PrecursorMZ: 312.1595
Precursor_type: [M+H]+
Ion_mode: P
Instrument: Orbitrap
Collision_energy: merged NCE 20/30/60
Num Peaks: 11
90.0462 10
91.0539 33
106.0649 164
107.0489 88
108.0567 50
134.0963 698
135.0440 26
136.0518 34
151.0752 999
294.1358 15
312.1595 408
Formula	C19H21NO3
Name	N-(2,3-dihydro-1H-inden-5-yl)-2-(3,4-dimethoxyphenyl)acetamide
Smiles	COc1ccc(CC(=O)Nc2ccc3c(c2)CCC3)cc1OC
